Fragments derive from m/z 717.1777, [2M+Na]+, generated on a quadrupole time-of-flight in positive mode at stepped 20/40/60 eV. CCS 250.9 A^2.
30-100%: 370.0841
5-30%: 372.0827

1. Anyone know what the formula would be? C16H17N3O4S
